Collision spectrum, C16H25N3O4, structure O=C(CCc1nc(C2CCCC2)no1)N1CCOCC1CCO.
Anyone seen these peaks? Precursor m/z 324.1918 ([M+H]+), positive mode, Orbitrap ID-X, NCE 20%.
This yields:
<ms2>
<p mz="71.0491" intensity="5.3"/>
<p mz="86.0600" intensity="22.1"/>
<p mz="114.0913" intensity="59.7"/>
<p mz="125.0346" intensity="6.6"/>
<p mz="132.1019" intensity="7.6"/>
<p mz="165.0659" intensity="29.7"/>
<p mz="168.1022" intensity="8.1"/>
<p mz="193.0973" intensity="10.1"/>
<p mz="214.1076" intensity="24.0"/>
<p mz="238.1188" intensity="5.6"/>
<p mz="306.1815" intensity="100.0"/>
<p mz="324.1919" intensity="77.4"/>
</ms2>
